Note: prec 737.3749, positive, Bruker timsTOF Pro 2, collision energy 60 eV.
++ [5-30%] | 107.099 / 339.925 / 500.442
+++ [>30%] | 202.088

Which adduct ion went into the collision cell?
[2M+H]+
Anyone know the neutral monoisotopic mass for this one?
368.1848
Top-ranked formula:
C20H24N4O3
